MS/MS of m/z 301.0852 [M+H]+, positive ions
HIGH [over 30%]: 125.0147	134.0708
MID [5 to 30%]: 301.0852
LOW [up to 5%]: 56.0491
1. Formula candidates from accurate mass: C15H13ClN4O (+0.4 ppm), C14H13N4O2P (+1.0 ppm), C10H18FO7P (+1.7 ppm), C9H17FN2O6S (-4.0 ppm); 27 CHNOPSFCl formulas within 5 ppm
2. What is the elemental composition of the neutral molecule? C15H13ClN4O
3. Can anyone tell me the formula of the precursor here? C15H14ClN4O+
4. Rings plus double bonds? 11
5. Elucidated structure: Cc1cn2nc(C(=O)NCc3ccccc3Cl)ccc2n1
6. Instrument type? Orbitrap ID-X
7. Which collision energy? NCE 45
